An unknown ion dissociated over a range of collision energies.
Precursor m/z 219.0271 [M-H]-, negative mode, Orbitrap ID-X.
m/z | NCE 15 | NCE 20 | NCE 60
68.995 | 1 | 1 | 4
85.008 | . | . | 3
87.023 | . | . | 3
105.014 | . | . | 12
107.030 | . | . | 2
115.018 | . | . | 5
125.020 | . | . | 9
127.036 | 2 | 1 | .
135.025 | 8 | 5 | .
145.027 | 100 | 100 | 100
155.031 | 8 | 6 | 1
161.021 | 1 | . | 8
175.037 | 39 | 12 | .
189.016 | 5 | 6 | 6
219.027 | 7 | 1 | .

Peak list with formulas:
175.037 C8H6F3O-, 145.027 C7H4F3-
Molecular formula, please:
C9H7F3O3
Can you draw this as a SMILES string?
COc1cc(C(F)(F)F)ccc1C(=O)O
